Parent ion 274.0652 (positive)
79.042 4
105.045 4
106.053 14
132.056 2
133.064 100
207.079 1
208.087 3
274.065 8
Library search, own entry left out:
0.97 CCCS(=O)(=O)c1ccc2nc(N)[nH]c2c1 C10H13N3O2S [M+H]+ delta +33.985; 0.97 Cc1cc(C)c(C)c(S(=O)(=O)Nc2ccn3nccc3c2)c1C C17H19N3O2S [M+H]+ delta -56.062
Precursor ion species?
[M+H]+
What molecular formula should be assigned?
C13H11N3O2S
Formula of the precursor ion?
C13H12N3O2S+
Structure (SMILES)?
c12cccc(NS(=O)(=O)c3ccccc3)c1nc[nH]2
What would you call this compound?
N-(1H-1,3-benzodiazol-4-yl)benzenesulfonamide
Which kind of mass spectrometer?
Bruker timsTOF Pro 2
Energy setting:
20/40/60 eV combined
CCS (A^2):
158.5
